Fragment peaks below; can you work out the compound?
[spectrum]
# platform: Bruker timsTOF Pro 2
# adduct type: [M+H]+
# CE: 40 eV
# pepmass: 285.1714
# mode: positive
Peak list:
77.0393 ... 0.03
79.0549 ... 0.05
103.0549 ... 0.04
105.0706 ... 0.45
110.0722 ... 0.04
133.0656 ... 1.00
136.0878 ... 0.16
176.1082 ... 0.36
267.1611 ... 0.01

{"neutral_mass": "284.1637", "formula": "C16H20N4O", "smiles": "Cc1ccc(NCCNC(=O)c2ccc(C)c(C)c2)nn1", "name": "3,4-dimethyl-N-{2-[(6-methylpyridazin-3-yl)amino]ethyl}benzamide"}
